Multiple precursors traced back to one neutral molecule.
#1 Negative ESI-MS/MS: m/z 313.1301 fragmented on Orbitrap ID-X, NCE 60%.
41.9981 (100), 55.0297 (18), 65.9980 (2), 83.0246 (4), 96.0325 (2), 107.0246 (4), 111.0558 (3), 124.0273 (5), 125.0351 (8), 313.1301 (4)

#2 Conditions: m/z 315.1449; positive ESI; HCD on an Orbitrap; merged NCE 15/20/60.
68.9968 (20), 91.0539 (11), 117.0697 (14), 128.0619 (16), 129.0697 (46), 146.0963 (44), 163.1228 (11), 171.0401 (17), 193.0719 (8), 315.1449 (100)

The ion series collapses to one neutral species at 314.1374 from 313.1301 as [M-H]-, 314.1376 from 315.1449 as [M+H]+.
Write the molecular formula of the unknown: C16H18N4O3. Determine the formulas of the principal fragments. from the [M+H]+ precursor, 163.1228 C10H15N2+; 146.0963 C10H12N+; 129.0697 C10H9+; 128.0619 C10H8+; 117.0697 C9H9+. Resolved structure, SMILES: Cn1c(=O)[nH]cc(C(=O)N2CC(N)C(c3ccccc3)C2)c1=O. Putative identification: 5-[(3S,4R)-3-amino-4-phenylpyrrolidine-1-carbonyl]-3-methyl-1,2,3,4-tetrahydropyrimidine-2,4-dione.
